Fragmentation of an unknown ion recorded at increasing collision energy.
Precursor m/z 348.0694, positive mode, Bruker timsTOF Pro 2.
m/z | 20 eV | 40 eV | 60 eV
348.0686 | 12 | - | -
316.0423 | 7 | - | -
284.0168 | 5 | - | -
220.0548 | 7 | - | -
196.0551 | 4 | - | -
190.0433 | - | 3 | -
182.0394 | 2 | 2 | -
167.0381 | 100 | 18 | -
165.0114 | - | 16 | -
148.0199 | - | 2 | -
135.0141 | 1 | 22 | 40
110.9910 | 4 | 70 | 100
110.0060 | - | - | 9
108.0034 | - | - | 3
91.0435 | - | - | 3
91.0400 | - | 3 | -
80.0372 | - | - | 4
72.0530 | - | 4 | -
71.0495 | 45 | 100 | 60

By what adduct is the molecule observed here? [M+H]+. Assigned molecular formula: C12H17N3O5S2. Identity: 2,3-dimethoxy-N-{[5-(thiophen-2-yl)-1,2,4-oxadiazol-3-yl]methyl}propane-1-sulfonamide. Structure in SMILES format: c1(-c2cccs2)nc(CNS(=O)(=O)CC(COC)OC)no1.
